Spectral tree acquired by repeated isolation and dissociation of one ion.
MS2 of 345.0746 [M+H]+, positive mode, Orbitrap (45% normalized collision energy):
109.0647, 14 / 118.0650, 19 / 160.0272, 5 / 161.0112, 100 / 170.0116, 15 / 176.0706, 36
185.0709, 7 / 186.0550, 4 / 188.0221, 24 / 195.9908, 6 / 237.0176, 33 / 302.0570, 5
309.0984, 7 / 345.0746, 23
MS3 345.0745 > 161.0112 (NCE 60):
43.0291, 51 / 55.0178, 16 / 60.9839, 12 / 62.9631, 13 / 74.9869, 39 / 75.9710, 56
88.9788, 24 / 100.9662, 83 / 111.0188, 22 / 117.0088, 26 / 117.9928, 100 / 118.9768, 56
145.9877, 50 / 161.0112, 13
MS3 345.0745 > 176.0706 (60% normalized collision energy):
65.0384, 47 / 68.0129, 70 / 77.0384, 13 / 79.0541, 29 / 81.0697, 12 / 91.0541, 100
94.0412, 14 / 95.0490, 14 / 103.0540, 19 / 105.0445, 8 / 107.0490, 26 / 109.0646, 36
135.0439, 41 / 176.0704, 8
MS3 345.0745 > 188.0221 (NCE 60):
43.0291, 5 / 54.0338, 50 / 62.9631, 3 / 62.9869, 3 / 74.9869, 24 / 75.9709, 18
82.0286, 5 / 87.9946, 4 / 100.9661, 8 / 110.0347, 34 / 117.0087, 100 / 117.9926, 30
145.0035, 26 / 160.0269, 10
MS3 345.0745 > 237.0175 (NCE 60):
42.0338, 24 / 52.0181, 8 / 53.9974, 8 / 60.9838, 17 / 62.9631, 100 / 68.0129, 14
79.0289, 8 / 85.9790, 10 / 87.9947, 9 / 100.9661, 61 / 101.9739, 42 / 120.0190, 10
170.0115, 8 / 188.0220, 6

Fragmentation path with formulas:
C16H14ClN4O3+ -(C11H8N2O)-> C5H6ClN2O2+
C16H14ClN4O3+ -(C7H8O)-> C9H6ClN4O2+
{"formula": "C16H13ClN4O3", "smiles": "COc1cnn(-c2cc(Oc3ccc(C)cc3)ncn2)c(=O)c1Cl"}
